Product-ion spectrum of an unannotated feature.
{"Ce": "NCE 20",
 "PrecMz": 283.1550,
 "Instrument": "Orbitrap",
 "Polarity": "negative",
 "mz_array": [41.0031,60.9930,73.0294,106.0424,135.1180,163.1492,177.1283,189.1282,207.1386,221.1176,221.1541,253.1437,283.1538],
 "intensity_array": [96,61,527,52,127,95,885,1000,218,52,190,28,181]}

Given [M-H]-, one obtains M = 283.1550 + 1.0073 = 284.1623 Da.
The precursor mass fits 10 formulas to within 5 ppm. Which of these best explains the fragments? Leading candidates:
C15H24O5 -0.3 ppm, 100%
C10H25ClN4O3 +2.7 ppm, 90%
C9H25N4O4P +3.3 ppm, 100%
Tied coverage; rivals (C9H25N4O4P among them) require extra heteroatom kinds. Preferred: C15H24O5, -0.3 ppm, RDBE 4.
Subformula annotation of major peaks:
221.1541 C14H21O2-, loss of CH2O3
207.1386 C13H19O2-, loss of C2H4O3
189.1282 C13H17O-, loss of C2H6O4
177.1283 C12H17O-, loss of C3H6O4
135.1180 C10H15-, loss of C5H8O5
73.0294 C3H5O2-, loss of C12H18O3
41.0031 C2HO-, loss of C13H22O4
The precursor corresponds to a C15H24O5 species with structure CCCC=CC=CC(CCC(=O)OC)C(CO)C(=O)O.
State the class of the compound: Fatty acids and conjugates
